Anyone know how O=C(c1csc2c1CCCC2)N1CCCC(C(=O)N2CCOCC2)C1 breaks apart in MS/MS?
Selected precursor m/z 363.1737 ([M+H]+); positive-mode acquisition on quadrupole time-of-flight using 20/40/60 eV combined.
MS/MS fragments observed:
[165.038 100]
[363.175 42]
[137.043 12]
[276.106 9]
[167.034 6]
[103.055 5]
[97.011 5]
[135.027 3]
[225.124 2]
